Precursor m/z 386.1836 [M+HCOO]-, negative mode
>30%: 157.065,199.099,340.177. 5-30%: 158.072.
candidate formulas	C18H23N5O2 (+0.7 ppm), C15H24FN5O3 (-2.7 ppm), C10H28ClN9S (-6.7 ppm), C13H29FN3O4P (-7.5 ppm); 31 CHNOPSFCl formulas within 10 ppm
formula	C18H23N5O2
fragments	340.177 C18H22N5O2-; 199.099 C11H11N4-; 158.072 C9H8N3-
smiles	O=C(NC1CCC(O)CC1)N1CCn2c(nnc2-c2ccccc2)C1
instrument	Bruker timsTOF Pro 2
collision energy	stepped 20/40/60 eV
ccs	198.4
